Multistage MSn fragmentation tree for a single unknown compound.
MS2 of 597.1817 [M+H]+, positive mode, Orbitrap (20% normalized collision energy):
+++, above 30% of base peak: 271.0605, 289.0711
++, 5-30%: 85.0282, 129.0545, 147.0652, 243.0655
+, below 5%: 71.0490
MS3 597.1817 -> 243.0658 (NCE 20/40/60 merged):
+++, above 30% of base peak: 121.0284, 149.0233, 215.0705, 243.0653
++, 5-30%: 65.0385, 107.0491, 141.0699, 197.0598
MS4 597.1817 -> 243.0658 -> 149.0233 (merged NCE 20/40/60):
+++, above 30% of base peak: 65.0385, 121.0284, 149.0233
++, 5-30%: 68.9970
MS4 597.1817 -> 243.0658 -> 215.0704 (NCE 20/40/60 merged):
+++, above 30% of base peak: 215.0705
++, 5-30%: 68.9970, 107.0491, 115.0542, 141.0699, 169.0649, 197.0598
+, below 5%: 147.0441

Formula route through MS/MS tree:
C27H33O15+ -(C13H22O11)-> C14H11O4+ -(C6H6O)-> C8H5O3+
C27H33O15+ -(C13H22O11)-> C14H11O4+ -(CO)-> C13H11O3+
Suggest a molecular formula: C27H32O15. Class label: Flavonoids / Flavonoid glycosides. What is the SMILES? CC1OC(OCC2OC(Oc3cc(O)cc4c3C(=O)C(O)(Cc3ccc(O)cc3)O4)C(O)C(O)C2O)C(O)C(O)C1O.
